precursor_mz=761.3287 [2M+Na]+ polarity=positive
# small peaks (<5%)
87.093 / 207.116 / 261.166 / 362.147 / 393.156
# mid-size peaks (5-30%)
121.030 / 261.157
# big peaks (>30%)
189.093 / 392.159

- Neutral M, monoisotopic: 369.1689
- Neutral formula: C20H23N3O4
- Annotated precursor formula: C40H46N6NaO8+
- Identify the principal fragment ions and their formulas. 392.159 C20H23N3NaO4+, 189.093 C12H13O2+, 87.093 C4H11N2+
- Please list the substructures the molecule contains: methoxy; urea; benzene ring; pyridine
- Proposed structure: C1CC1C(NC(=O)NCc1ccc(OC)nc1)c1ccc2c(c1)OCCO2
- Instrument: Bruker timsTOF Pro 2
- Collision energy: 60 eV
- CCS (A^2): 264.1
